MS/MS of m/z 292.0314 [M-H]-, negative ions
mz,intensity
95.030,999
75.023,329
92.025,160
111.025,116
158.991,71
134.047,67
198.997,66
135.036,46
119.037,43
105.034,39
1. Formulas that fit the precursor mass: C11H5F6N3 (-0.3 ppm), C9H11NO10 (+1.3 ppm), C11H8FN5O2S (+1.4 ppm), C7H13F2NO7S (+2.0 ppm), C9H10F2N3O4P (+3.3 ppm); 53 CHNOPSFCl formulas within 10 ppm
2. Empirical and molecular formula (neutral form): C11H8FN5O2S
3. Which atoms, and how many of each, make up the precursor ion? C11H7FN5O2S-
4. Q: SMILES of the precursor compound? O=S(=O)(Nc1nc2ncccn2n1)c1cccc(F)c1
5. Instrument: Bruker timsTOF Pro 2
6. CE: 60 eV
7. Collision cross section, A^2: 161.3
